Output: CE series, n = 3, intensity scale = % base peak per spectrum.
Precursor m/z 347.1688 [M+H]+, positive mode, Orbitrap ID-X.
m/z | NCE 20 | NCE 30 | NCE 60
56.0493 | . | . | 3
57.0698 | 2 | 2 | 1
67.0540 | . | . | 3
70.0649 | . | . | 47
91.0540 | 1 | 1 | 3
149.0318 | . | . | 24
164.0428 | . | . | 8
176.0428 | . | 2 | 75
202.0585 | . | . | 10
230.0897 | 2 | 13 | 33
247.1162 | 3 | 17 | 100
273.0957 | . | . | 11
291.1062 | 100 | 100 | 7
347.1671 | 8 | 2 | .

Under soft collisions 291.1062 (C11H14F3N4O2+) leads; under hard collisions 247.1162 (C10H14F3N4+) leads.
Q: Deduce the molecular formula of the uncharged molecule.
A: C15H21F3N4O2
Q: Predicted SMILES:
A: CC(C)(C)OC(=O)NC1CCN(c2cc(C(F)(F)F)ncn2)CC1
